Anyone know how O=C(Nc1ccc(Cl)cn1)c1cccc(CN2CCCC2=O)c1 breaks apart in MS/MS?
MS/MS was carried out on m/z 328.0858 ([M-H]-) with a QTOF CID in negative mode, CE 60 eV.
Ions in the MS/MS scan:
strong (>30%): 84.0455 [C4H6NO-]
medium (5-30%): 89.9985 117.0091 [C6HN2O-] 127.9896 152.9855 [C6H2ClN2O-]
weak (<5%): 82.0310 [C4H4NO-] 89.0151 [C5HN2-] 127.0058 [C5H4ClN2-] 244.0425
